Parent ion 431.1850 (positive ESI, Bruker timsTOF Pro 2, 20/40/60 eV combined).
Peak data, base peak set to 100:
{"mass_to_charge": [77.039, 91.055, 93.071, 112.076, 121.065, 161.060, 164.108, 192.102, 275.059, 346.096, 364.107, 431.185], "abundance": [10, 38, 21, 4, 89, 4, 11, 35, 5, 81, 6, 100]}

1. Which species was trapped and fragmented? [M+H]+
2. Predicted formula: C22H27ClN4O3
3. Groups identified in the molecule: amide; aniline nitrogen; benzene ring; pyridine; piperidine; aryl chloride
4. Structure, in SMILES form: CN(C)C(=O)COc1cccc(CNc2ncc(C(=O)N3CCCCC3)cc2Cl)c1
